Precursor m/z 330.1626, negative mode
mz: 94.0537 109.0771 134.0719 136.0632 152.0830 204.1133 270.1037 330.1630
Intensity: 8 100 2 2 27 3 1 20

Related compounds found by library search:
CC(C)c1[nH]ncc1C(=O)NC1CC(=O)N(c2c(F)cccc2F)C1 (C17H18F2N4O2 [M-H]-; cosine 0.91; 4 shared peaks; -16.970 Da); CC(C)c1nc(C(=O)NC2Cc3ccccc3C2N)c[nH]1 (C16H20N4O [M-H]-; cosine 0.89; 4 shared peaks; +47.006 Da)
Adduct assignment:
[M-H]-
What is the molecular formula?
C18H22FN3O2
Q: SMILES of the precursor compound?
CC(C)c1nc(C(=O)NC2(c3ccc(F)cc3)CCOCC2)c[nH]1
MS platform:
Bruker timsTOF Pro 2
Collision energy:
40 eV
Collision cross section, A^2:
183.2
